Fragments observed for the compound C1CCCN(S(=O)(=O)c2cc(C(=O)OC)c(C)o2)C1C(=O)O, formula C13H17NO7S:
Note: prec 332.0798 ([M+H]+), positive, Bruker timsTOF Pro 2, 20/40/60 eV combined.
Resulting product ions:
286.0743 100 C12H16NO5S+
141.0543 40 C7H9O3+
164.0381 19 C5H10NO3S+
203.0003 19 C7H7O5S+
190.0853 16
84.0813 15 C5H10N+
155.0358 12
83.0481 10 C5H7O+
120.0806 6
172.0765 6
111.0445 6 C6H7O2+
123.0054 6 C6H3O3+
109.0281 4 C6H5O2+
113.0229 4
85.0283 4 C4H5O2+
222.0670 4
